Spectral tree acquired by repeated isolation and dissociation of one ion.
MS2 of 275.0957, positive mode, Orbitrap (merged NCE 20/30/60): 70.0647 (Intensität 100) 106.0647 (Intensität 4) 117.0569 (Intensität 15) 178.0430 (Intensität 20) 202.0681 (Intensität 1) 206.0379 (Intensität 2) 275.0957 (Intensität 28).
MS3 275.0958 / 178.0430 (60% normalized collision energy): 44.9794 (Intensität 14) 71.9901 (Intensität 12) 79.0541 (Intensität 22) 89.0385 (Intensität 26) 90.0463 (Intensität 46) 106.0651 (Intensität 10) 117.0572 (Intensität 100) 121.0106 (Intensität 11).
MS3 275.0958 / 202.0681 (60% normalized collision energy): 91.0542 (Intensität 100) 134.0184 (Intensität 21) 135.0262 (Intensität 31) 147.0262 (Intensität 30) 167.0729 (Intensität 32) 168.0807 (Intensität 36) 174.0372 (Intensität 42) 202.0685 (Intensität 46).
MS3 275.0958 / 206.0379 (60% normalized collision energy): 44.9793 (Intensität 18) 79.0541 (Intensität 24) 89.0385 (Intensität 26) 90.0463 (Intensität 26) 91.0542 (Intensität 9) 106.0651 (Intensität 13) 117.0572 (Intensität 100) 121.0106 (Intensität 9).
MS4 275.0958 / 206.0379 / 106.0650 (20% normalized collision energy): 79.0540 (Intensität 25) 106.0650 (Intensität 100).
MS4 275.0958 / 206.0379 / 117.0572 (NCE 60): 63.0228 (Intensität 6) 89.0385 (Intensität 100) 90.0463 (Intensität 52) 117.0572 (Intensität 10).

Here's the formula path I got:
C13H15N4OS+, minus C5H7NO gives C8H8N3S+
C13H15N4OS+, minus C4H7N gives C9H8N3OS+
Q: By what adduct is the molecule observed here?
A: [M+H]+
Q: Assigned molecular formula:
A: C13H14N4OS
Q: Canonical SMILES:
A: c1ccc(-c2nnsc2NC(=O)C2CCCN2)cc1
